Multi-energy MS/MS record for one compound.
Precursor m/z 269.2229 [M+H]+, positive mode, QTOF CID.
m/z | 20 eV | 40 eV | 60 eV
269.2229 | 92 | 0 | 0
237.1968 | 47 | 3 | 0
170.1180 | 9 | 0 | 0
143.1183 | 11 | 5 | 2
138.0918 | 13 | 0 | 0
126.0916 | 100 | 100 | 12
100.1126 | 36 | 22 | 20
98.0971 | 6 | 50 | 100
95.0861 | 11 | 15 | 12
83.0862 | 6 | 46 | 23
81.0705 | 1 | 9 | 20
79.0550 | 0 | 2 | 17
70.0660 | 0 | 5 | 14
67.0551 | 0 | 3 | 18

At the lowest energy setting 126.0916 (C7H12NO+) is the base peak; at the highest, 98.0971 (C6H12N+) is.
1. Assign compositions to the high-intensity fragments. 237.1968 C14H25N2O+; 143.1183 C7H15N2O+; 138.0918 C8H12NO+; 126.0916 C7H12NO+; 100.1126 C6H14N+; 98.0971 C6H12N+; 95.0861 C7H11+; 83.0862 C6H11+
2. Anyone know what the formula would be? C15H28N2O2
3. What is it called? N-{[1-(2-methoxyethyl)cyclobutyl]methyl}azepane-1-carboxamide
4. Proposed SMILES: COCCC1(CNC(=O)N2CCCCCC2)CCC1
